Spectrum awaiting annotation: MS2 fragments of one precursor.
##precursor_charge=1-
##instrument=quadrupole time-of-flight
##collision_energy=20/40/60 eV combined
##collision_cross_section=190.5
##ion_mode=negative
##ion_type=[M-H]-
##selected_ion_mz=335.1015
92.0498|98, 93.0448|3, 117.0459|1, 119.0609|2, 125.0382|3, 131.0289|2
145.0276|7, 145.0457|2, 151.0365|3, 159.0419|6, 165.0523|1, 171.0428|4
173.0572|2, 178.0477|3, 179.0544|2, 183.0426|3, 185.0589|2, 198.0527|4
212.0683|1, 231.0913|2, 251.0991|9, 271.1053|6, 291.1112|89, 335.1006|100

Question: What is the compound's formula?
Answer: C17H15F3N2O2
Question: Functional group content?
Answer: carboxylic acid; tertiary amine; benzene ring; pyridine; trifluoromethyl
Question: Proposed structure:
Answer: O=C(O)c1cccnc1CN1CCc2ccc(C(F)(F)F)cc2C1
